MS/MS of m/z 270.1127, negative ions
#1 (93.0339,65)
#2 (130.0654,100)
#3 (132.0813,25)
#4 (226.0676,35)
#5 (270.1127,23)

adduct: [M-H]-
candidate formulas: C10H18N5O2P (+0.6 ppm), C9H14FN7O2 (+2.5 ppm), C16H17NO3 (-3.2 ppm), C9H22FN3OS2 (+4.2 ppm); 11 CHNOPSFCl formulas within 5 ppm
formula: C16H17NO3
fragments: 132.0813 C9H10N-; 130.0654 C9H8N-; 93.0339 C6H5O-
smiles: Cc1ccoc1CN1CCc2c(cccc2C(=O)O)C1
instrument: Orbitrap ID-X
collision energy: NCE 30
